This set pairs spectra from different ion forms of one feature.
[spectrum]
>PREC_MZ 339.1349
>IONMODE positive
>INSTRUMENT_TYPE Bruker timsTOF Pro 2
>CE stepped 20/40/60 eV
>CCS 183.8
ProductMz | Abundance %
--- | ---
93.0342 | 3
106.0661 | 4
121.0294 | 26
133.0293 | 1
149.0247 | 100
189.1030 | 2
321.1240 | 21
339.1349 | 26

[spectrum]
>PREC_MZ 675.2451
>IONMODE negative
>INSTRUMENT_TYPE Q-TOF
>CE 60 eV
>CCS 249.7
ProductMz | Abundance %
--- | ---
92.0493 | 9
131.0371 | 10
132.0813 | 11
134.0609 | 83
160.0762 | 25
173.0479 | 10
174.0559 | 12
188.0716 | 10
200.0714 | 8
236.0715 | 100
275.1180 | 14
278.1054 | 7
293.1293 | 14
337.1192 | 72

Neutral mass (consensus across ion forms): 338.1276 from 339.1349 as [M+H]+, 338.1262 from 675.2451 as [2M-H]-
- Chemical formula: C19H18N2O4
- Exercise: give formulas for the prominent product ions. from the [M+H]+ precursor, 321.1240 C19H17N2O3+, 149.0247 C8H5O3+, 121.0294 C7H5O2+, 106.0661 C7H8N+
- Which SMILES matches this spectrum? CN(C(=O)c1cccc(C(=O)O)c1)C1CCN(c2ccccc2)C1=O
- Compound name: 3-[methyl(2-oxo-1-phenylpyrrolidin-3-yl)carbamoyl]benzoic acid
